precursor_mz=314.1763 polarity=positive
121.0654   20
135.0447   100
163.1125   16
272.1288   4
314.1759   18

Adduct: [M+H]+. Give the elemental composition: C19H23NO3. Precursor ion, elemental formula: C19H24NO3+. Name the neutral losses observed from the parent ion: C3H6 (propene) to 272.1288. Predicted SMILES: CC(C)Oc1ccc(CCNC(=O)c2ccc(CO)cc2)cc1. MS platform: Bruker timsTOF Pro 2. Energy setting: 20 eV.
